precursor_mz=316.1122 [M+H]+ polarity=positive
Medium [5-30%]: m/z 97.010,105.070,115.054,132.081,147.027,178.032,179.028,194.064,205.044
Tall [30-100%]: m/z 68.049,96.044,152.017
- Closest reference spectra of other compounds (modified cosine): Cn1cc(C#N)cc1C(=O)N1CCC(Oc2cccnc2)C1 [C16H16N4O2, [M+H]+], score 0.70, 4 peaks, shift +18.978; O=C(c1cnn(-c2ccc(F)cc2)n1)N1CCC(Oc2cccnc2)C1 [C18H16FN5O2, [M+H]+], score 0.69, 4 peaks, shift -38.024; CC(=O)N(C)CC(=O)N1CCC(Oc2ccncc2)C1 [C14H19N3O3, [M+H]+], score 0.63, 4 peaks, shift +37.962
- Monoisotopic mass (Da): 315.1041
- Which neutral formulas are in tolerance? C16H17N3O2S (+2.5 ppm), C12H17N3O7 (-5.5 ppm), C10H20Cl2FN5O (+6.4 ppm), C9H20ClFN5O2P (+7.0 ppm); 49 CHNOPSFCl formulas within 10 ppm
- Molecular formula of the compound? C16H17N3O2S
- Structural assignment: Cc1cc(Cn2cnc3sc4c(c3c2=O)CCC(C)C4)on1
- Instrument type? Bruker timsTOF Pro 2
- Collision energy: 60 eV
- Collision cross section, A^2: 176.4
